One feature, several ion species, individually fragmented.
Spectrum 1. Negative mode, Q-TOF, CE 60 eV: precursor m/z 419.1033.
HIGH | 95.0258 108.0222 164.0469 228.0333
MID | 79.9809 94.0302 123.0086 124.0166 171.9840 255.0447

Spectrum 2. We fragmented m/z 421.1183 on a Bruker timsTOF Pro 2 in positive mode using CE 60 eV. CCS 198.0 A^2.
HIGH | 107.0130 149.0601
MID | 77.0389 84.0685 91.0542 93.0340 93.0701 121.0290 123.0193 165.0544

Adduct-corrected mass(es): 420.1106 from 419.1033 as [M-H]-, 420.1110 from 421.1183 as [M+H]+.
formula: C18H20N4O6S
fragments: from the [M+H]+ precursor, 149.0601 C9H9O2+, 123.0193 C5H3N2O2+, 107.0130 C6H3O2+, 91.0542 C7H7+, 77.0389 C6H5+
smiles: O=C(c1ccc(=O)[nH]n1)N1CCN(S(=O)(=O)c2ccc3c(c2)OCCCO3)CC1
